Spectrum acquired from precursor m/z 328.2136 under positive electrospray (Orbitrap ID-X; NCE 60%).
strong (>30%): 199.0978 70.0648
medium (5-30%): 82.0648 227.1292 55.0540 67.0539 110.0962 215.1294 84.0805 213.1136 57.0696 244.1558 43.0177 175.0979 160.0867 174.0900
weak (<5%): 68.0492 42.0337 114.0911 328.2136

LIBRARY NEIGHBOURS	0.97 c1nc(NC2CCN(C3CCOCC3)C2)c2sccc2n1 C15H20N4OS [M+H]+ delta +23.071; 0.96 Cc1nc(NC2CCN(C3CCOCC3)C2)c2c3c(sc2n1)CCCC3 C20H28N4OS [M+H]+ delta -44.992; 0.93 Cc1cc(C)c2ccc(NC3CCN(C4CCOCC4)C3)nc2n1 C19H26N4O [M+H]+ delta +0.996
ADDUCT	[M+H]+
NEUTRAL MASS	327.2059
CANDIDATE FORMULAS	C18H25N5O (+1.3 ppm), C10H29N7O3S (+3.3 ppm), C16H30N3O2P (-3.8 ppm), C17H30ClN3O (-4.3 ppm); 8 CHNOPSFCl formulas within 5 ppm
FORMULA	C18H25N5O
RDBE	9
GROUPS	tertiary amine; pyrrolidine; pyrazole
SMILES	c1cn2nc(C3CC3)cc2c(NC2CCN(C3CCOCC3)C2)n1
